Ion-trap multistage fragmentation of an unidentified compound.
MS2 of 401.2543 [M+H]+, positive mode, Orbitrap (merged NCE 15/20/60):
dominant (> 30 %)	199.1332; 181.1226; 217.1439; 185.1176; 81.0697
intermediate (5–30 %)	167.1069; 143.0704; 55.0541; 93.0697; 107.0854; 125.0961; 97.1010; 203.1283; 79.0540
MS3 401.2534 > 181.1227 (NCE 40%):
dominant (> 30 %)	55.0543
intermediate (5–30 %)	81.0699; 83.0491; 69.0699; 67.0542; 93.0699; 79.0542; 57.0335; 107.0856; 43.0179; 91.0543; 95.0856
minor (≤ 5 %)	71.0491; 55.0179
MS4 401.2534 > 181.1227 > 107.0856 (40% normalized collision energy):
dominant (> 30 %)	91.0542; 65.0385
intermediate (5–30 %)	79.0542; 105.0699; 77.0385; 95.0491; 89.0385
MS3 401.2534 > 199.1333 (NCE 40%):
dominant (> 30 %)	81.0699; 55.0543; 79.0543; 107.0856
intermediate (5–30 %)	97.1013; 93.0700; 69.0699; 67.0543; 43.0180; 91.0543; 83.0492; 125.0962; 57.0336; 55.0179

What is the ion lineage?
C21H37O7+ -(C10H20O5)-> C11H17O2+ -(C3H6O2)-> C8H11+
C21H37O7+ -(C10H18O4)-> C11H19O3+
{"formula": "C21H36O7", "class": "Organic acids and derivatives > Carboxylic acids and derivatives > Dicarboxylic acids and derivatives", "smiles": "CCC(O)CC1CCC(C(C)C(=O)OC(C)CC2CCC(C(C)C(=O)O)O2)O1", "name": "Bonactin"}
